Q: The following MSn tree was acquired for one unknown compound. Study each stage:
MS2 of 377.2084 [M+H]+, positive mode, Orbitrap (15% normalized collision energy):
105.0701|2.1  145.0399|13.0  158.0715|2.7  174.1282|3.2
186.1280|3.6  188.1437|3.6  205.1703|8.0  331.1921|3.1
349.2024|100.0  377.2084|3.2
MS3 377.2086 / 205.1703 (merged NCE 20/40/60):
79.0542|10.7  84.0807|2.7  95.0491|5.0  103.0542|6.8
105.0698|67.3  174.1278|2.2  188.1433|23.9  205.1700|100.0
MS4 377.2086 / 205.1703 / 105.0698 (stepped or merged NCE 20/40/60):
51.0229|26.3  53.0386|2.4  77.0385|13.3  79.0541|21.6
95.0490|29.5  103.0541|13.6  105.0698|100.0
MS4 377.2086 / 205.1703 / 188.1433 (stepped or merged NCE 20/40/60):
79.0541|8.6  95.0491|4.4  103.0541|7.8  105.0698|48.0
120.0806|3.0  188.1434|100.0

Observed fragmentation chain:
C21H25N6O+, minus C8H4N4O gives C13H21N2+, minus C5H12N2 gives C8H9+
C21H25N6O+, minus C8H4N4O gives C13H21N2+, minus H3N gives C13H18N+
{"formula": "C21H24N6O", "smiles": "O=C(NCC1CCN(CCc2ccccc2)C1)c1ccc(-n2cnnn2)cc1"}
